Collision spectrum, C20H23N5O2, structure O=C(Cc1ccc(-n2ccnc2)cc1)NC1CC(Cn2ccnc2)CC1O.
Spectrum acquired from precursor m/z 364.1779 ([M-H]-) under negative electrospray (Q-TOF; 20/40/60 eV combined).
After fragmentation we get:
peak_mz	Height [%]
67.030	25
156.069	29
157.077	100
206.093	58
364.180	44
